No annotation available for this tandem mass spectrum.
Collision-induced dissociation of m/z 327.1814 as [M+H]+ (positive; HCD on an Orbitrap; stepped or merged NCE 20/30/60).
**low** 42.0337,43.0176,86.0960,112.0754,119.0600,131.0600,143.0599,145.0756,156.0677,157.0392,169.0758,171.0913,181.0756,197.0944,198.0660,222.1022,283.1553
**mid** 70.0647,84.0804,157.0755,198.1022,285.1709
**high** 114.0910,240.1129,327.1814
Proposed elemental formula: C18H22N4O2. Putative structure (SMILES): CC(=O)c1c(C)nn2c3ccccc3n(CCN3CCOCC3)c12.
